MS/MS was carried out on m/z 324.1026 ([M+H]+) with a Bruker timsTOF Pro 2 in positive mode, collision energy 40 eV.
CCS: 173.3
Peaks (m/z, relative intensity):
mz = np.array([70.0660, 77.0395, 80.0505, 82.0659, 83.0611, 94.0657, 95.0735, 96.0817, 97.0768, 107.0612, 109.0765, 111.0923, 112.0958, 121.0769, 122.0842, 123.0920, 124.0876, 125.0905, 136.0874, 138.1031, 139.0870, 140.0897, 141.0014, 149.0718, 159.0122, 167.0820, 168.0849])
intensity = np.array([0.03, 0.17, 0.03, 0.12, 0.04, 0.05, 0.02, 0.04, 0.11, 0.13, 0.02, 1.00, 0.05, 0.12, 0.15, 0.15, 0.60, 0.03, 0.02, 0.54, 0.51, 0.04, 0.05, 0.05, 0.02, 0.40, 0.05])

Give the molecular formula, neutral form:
C14H17N3O4S
How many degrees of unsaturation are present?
8
Which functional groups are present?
carboxylic acid; sulfonamide; benzene ring; pyrazole
Which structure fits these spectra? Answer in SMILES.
Cc1nn(C)c(C)c1C(NS(=O)(=O)c1ccccc1)C(=O)O
